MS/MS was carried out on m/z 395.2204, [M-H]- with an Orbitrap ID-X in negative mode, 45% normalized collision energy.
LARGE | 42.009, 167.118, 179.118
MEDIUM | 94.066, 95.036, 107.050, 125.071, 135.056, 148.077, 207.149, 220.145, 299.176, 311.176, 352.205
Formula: C21H28N6O2
Precursor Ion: C21H27N6O2-
Fragments: 311.176 C19H23N2O2-; 179.118 C10H15N2O-; 167.118 C9H15N2O-; 107.050 C7H7O-; 94.066 C6H8N-
Smiles: O=C(NC1CCN(C(=O)CCc2ccccc2)CC1)C1CCc2nnnn2CC1
